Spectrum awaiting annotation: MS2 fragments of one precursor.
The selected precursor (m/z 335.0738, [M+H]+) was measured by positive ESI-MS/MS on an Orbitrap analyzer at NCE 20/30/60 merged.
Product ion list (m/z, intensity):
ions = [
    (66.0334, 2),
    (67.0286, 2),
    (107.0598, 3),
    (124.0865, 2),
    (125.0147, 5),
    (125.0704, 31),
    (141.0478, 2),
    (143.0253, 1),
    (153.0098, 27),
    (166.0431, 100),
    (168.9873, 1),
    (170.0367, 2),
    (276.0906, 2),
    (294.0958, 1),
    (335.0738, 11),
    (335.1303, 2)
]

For [M+H]+ the neutral molecule weighs 335.0738 - 1.0073 = 334.0665.
formula_candidates=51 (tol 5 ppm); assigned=C15H15ClN4OS; error=+3.0 ppm; rdbe=10
Product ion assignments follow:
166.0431 C7H8N3S+, loss of C8H8ClNO
153.0098 C8H6ClO+, loss of C7H10N4S
125.0147 C7H6Cl+, loss of C8H10N4OS; chlorobenzyl
107.0598 C6H7N2+, loss of C9H9ClN2OS
Annotation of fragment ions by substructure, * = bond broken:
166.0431 *C(=S)Nc1nc(C)cc(C)n1
153.0098 *C(=O)c1ccc(C)cc1Cl
125.0147 *c1ccc(C)cc1Cl
107.0598 *c1nc(C)cc(C)n1
This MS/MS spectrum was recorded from Cc1ccc(C(=O)NC(=S)Nc2nc(C)cc(C)n2)c(Cl)c1, which has the formula C15H15ClN4OS.
